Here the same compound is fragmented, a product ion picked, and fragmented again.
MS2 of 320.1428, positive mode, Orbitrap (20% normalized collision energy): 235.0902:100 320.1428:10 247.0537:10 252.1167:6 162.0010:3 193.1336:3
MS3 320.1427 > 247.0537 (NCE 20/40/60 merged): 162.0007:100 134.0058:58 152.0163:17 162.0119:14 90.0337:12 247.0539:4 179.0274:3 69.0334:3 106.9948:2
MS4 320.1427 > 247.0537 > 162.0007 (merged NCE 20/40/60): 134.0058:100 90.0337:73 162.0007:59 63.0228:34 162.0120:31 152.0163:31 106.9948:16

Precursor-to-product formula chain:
C16H22N3O2S+ -(C4H11N)-> C12H11N2O2S+ -(C4H7NO)-> C8H4NOS+
ADDUCT	[M+H]+
FORMULA	C16H21N3O2S
SMILES	CCN(CC)C(=O)c1cccc(NC(=S)NC(=O)C2CC2)c1
